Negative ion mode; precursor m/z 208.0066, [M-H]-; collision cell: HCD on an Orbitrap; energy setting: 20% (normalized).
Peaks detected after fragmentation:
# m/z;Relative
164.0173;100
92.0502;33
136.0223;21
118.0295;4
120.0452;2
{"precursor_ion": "C9H6NO3S-", "formula": "C9H7NO3S", "rdbe": "7", "smiles": "O=C(O)Cn1sc(=O)c2ccccc21"}
